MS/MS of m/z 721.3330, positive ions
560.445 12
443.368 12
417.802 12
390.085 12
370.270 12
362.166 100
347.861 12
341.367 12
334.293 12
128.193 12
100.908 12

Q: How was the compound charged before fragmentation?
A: [2M+H]+
Q: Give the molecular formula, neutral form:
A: C18H24N4O2S
Q: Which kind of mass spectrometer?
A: Bruker timsTOF Pro 2
Q: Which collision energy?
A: 20 eV
Q: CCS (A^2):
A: 250.0
